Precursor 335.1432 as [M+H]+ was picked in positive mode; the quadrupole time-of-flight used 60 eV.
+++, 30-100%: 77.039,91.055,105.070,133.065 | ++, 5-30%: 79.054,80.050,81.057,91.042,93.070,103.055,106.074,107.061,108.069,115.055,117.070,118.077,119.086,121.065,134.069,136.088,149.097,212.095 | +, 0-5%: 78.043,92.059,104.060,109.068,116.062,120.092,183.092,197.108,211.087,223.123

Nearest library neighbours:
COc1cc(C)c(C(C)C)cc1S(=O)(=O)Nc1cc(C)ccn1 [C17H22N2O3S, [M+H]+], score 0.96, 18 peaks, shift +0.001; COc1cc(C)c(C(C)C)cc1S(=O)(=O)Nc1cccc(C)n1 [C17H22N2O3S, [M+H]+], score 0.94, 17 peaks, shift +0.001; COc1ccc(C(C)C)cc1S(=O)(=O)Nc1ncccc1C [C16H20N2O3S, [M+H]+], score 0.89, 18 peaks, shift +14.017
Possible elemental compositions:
C17H22N2O3S (+2.4 ppm), C12H23ClN6OS (+5.0 ppm), C9H18F4N6O3 (-5.2 ppm), C14H20F2N2O5 (+5.7 ppm); 63 CHNOPSFCl formulas within 10 ppm
Composition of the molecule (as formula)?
C17H22N2O3S
What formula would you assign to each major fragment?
149.097 C10H13O+, 117.070 C9H9+, 108.069 C6H8N2+, 105.070 C8H9+, 103.055 C8H7+, 91.055 C7H7+, 80.050 C5H6N+, 77.039 C6H5+
Any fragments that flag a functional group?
91.055 = benzyl/tropylium, 77.039 = phenyl
SMILES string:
COc1cc(C)c(C(C)C)cc1S(=O)(=O)Nc1ncccc1C
Compound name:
2-methoxy-4-methyl-N-(3-methylpyridin-2-yl)-5-(propan-2-yl)benzene-1-sulfonamide
